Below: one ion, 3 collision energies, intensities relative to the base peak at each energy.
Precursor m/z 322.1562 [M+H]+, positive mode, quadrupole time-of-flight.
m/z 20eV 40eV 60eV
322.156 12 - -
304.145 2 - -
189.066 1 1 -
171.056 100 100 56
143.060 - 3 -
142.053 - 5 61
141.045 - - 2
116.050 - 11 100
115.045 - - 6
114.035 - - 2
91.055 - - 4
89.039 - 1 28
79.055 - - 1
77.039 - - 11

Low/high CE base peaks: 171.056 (C10H7N2O+) / 116.050 (C8H6N+).
- Assigned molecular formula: C19H19N3O2
- What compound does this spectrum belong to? N-(5-methoxy-2,4-dimethylphenyl)-1-phenyl-1H-pyrazole-3-carboxamide
- Inferred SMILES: COc1cc(NC(=O)c2ccn(-c3ccccc3)n2)c(C)cc1C
